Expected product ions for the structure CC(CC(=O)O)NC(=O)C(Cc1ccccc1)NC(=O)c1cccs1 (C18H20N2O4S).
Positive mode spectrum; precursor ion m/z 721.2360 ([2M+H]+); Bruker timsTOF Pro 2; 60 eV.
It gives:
104.067 6
104.070 28 C4H10NO2+
110.989 100 C5H3OS+
146.062 4
147.066 5
230.063 94 C13H12NOS+
258.059 3 C14H12NO2S+
